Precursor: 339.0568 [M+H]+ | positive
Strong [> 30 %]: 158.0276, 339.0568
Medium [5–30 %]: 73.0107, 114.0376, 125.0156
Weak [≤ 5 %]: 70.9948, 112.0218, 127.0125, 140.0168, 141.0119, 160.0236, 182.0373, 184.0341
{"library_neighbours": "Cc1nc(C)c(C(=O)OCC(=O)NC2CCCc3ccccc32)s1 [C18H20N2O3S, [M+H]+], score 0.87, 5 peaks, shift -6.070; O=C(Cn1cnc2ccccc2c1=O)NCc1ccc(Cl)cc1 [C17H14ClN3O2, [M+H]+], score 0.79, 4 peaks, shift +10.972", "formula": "C15H15ClN2O3S", "precursor_ion": "C15H16ClN2O3S+", "fragments": "158.0276 C6H8NO2S+; 125.0156 C7H6Cl+; 114.0376 C5H8NS+", "smiles": "Cc1nc(C)c(C(=O)OCC(=O)NCc2ccccc2Cl)s1", "instrument": "Bruker timsTOF Pro 2", "collision_energy": "stepped 20/40/60 eV", "ccs": "183.6"}
